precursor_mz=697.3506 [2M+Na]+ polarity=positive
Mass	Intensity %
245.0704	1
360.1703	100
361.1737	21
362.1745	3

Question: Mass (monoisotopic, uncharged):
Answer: 337.1802
Question: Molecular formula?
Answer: C17H24FN3O3
Question: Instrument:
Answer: Bruker timsTOF Pro 2
Question: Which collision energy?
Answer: 40 eV
Question: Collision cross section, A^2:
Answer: 261.2
